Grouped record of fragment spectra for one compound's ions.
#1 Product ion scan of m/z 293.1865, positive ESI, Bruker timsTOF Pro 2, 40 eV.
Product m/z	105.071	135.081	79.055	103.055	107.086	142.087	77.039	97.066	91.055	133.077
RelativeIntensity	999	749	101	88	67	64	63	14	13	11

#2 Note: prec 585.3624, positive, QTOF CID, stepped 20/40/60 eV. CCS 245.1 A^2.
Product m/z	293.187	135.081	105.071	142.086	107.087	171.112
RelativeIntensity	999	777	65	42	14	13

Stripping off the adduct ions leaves 292.1792 from 293.1865 as [M+H]+, 292.1776 from 585.3624 as [2M+H]+.
Question: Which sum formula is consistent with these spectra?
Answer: C16H24N2O3
Question: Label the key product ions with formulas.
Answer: from the [M+H]+ precursor, 135.081 C9H11O+; 107.086 C8H11+; 105.071 C8H9+; 103.055 C8H7+; 79.055 C6H7+
Question: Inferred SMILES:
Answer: COc1cc(C)ccc1CNC(=O)C1(CN)CCOCC1
